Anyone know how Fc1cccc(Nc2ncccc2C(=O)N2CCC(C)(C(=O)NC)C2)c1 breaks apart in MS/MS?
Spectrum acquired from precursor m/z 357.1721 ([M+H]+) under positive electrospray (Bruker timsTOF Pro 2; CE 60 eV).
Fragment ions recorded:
[
215.0625;100
167.0613;20
187.0675;19
186.0599;17
95.0296;14
140.0506;9
214.0543;7
188.0516;7
]
CCS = 184.5
